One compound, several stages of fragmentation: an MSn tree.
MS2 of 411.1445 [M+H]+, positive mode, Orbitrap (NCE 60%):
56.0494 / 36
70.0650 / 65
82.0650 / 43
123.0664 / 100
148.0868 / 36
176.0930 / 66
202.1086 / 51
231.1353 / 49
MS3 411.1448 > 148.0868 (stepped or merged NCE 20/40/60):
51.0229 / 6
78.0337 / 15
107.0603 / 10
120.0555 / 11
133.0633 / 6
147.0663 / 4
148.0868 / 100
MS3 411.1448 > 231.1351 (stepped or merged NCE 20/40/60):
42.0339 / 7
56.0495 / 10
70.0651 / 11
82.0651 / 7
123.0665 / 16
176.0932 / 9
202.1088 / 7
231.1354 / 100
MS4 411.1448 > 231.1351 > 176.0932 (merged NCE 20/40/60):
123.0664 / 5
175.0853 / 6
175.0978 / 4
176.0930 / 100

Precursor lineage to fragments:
C19H20ClN8O+ -(C8H5ClN2O)-> C11H15N6+ -(C3H5N)-> C8H10N5+
Which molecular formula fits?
C19H19ClN8O
Structure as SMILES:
Cc1nc2cncc(N3CCN(Cc4nc5ccc(Cl)cc5c(=O)[nH]4)CC3)n2n1
